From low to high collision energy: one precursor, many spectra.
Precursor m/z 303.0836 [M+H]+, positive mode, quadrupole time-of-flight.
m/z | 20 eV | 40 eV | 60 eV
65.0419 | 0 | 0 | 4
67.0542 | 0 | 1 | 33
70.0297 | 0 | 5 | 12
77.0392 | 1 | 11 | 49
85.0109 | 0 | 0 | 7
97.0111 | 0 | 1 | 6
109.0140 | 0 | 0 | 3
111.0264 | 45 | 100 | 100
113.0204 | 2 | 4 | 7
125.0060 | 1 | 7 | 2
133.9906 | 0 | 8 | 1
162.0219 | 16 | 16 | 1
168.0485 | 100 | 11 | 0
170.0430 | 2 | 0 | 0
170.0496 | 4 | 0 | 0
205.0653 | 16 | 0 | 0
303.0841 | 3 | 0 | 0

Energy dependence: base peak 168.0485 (C8H10NOS+) at low CE -> 111.0264 (C6H7S+) at high CE.
MolecularFormula:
C12H18N2O3S2
Top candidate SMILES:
CN(CCc1cccs1)C(=O)N1CCS(=O)(=O)CC1
Identity:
N-methyl-1,1-dioxo-N-[2-(thiophen-2-yl)ethyl]-1lambda6-thiomorpholine-4-carboxamide
